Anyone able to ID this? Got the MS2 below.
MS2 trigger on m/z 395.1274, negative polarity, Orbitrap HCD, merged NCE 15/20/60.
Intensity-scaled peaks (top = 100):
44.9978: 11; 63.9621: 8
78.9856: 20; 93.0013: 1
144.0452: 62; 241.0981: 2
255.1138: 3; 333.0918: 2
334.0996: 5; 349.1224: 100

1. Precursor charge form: [M+HCOO]-
2. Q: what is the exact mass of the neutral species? 350.1300
3. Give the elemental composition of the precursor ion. C18H23N2O6S-
4. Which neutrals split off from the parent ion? CH2O2 (formic acid from the adduct) to 349.1224
5. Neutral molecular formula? C17H22N2O4S
6. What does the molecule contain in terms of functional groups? amide, methoxy, benzene ring, indole, pyrrolidine
7. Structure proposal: COc1ccc2[nH]cc(CC(=O)N3CCC(CS(C)(=O)=O)C3)c2c1
